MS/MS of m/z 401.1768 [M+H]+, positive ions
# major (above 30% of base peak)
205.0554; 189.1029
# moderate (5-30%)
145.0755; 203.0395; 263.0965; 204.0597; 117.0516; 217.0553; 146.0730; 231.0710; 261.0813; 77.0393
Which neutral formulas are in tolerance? C15H24N6O7 (-2.8 ppm), C19H24N6O2S (+3.4 ppm), C16H28N6O2S2 (-5.0 ppm), C21H33ClOS2 (+8.5 ppm); 121 CHNOPSFCl formulas within 10 ppm. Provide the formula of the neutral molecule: C19H24N6O2S. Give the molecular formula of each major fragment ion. 263.0965 C12H15N4OS+; 205.0554 C9H9N4S+; 203.0395 C9H7N4S+. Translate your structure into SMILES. CC(C)(C)c1nc(CSc2nnc(N3CCOCC3)n2-c2ccccc2)no1. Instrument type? Bruker timsTOF Pro 2. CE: 60 eV. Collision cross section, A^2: 197.7.
